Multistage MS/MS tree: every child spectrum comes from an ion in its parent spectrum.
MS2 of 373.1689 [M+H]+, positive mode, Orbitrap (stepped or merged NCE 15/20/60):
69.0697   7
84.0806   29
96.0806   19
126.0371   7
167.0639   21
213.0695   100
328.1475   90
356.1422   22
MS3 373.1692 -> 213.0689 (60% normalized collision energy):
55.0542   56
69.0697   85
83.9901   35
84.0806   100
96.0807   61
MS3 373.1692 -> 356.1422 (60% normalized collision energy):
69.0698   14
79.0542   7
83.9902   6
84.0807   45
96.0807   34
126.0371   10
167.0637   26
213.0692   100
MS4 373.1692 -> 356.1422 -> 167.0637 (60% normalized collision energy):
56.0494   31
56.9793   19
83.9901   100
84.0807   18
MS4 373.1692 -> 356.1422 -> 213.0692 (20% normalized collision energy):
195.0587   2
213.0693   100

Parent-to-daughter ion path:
C19H25N4O2S+ -(H3N)-> C19H22N3O2S+ -(C11H11NO2)-> C8H11N2S+
FORMULA: C19H24N4O2S
SMILES: NC(=O)C(NC(=O)c1csc(N2CCCCC2)n1)C(C)c1ccccc1
